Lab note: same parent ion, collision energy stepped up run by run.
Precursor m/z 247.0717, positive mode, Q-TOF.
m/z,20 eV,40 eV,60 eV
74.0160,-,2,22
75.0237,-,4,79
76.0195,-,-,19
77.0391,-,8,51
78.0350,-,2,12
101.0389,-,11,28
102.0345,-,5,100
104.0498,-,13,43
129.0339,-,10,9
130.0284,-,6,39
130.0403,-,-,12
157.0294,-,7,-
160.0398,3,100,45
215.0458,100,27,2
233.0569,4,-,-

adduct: [M+H]+
fragments: 215.0458 C11H7N2O3+, 77.0391 C6H5+, 75.0237 C6H3+, 74.0160 C6H2+
formula: C12H10N2O4
name: methyl 5-(1,3-dioxaindan-5-yl)-1H-pyrazole-3-carboxylate
smiles: COC(=O)c1cc(-c2ccc3c(c2)OCO3)[nH]n1
